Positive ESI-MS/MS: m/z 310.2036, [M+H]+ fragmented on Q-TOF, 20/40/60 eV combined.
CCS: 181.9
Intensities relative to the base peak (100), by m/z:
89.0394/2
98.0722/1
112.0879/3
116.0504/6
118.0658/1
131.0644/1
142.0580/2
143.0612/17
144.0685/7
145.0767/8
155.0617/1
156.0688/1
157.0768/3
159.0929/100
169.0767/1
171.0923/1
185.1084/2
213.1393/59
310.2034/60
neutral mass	309.1953
precursor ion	C18H24N5+
fragments	213.1393 C14H17N2+, 159.0929 C10H11N2+, 145.0767 C9H9N2+, 144.0685 C9H8N2+, 143.0612 C9H7N2+
formula	C18H23N5
rdbe	10
groups	aniline nitrogen; nitrile; benzene ring; piperidine
smiles	n1c(C)nc(C)n1CC1CCCN(c2ccc(C#N)cc2C)C1
